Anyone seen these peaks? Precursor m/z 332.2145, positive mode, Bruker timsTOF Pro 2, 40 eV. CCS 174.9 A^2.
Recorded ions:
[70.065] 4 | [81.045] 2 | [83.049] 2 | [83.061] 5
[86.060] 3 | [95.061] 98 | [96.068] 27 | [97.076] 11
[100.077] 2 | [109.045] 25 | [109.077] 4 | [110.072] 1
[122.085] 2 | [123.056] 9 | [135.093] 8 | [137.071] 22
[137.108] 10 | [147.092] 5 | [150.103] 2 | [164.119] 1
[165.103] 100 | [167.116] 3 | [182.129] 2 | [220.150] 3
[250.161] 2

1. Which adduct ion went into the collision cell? [M+H]+
2. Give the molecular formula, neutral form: C19H26FN3O
3. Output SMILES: CC(CCc1ccccc1F)NC1CCCOC1c1nccn1C
